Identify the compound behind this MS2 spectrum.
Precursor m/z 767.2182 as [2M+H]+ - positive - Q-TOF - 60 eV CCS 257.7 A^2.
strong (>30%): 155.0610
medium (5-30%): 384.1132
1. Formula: C18H17N5O3S
2. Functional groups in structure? nitrile; sulfonamide; pyridine; pyrimidine
3. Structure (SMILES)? CS(=O)(=O)N1CCc2c(ncn(Cc3cn4ccccc4c3C#N)c2=O)C1
